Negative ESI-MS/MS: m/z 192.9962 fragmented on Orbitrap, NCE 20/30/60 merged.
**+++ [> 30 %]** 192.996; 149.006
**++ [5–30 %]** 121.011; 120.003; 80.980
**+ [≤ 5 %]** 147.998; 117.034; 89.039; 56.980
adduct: [M-H]-
neutral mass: 194.0038
precursor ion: C9H5O3S-
fragments: 149.006 C8H5OS-, 121.011 C7H5S-, 120.003 C7H4S-
neutral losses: CO2 (carbon dioxide) to 149.006
formula: C9H6O3S
rdbe: 7
groups: carboxylic acid, phenol, benzene ring, thiophene
smiles: O=C(O)c1cc(O)c2sccc2c1
